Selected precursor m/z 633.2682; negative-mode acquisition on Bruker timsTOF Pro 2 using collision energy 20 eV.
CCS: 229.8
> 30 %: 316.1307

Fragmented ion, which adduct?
[2M-H]-
Which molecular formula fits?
C16H19N3O4
Formula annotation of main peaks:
316.1307 C16H18N3O4-
